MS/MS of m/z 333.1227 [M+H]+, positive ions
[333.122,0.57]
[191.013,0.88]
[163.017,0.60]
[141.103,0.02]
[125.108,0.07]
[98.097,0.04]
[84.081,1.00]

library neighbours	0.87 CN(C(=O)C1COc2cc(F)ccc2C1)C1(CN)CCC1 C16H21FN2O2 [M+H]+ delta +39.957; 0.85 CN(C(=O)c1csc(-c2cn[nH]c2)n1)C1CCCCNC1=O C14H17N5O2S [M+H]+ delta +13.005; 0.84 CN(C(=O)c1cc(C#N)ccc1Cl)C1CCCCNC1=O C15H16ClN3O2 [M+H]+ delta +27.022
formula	C15H16F4N2O2
name	4-fluoro-N-methyl-N-(2-oxoazepan-3-yl)-3-(trifluoromethyl)benzamide
smiles	CN(C(=O)c1ccc(F)c(C(F)(F)F)c1)C1CCCCNC1=O
instrument	Bruker timsTOF Pro 2
collision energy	20/40/60 eV combined
ccs	171.8
